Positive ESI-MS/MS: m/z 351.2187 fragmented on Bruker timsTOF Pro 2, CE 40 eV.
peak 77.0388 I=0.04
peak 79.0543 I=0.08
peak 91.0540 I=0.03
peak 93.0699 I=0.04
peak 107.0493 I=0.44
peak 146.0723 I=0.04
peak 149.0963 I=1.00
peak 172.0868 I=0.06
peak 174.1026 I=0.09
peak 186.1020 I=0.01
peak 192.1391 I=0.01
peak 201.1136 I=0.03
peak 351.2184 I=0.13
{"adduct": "[M+H]+", "neutral_mass": "350.2107", "candidate_formulas": "C18H35FOS2 (+0.3 ppm), C21H26N4O (+2.2 ppm), C20H31ClN2O (-3.0 ppm); 27 CHNOPSFCl formulas within 10 ppm", "formula": "C21H26N4O", "precursor_ion": "C21H27N4O+", "fragments": "174.1026 C10H12N3+, 172.0868 C10H10N3+, 149.0963 C10H13O+, 146.0723 C8H8N3+, 107.0493 C7H7O+, 93.0699 C7H9+, 79.0543 C6H7+, 77.0388 C6H5+", "smiles": "CCCOc1cccc(CN2CCCC(c3nnc4ccccn34)C2)c1"}
